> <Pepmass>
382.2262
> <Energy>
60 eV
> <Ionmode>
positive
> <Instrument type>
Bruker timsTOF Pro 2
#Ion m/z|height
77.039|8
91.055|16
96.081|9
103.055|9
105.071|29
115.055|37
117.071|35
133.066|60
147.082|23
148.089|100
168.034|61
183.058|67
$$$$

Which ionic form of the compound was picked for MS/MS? [M+H]+. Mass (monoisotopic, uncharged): 381.2183. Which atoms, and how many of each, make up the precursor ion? C20H33ClN3O2+. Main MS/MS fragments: 183.058 C10H12ClO+, 133.066 C9H9O+, 117.071 C9H9+, 115.055 C9H7+, 105.071 C8H9+. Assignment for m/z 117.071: C9H9+. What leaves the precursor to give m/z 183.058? C10H21N3O. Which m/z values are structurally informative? 91.055 = benzyl/tropylium; 77.039 = phenyl. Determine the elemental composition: C20H32ClN3O2. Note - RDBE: 6. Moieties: amide, methoxy, secondary amine, tertiary amine, benzene ring, piperidine, aryl chloride. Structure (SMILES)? CCCNC(=O)CN1CCC(NC(C)c2cc(C)c(OC)c(Cl)c2)CC1. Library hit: 2-(4-{[1-(3-chloro-4-methoxy-5-methylphenyl)ethyl]amino}piperidin-1-yl)-N-propylacetamide.
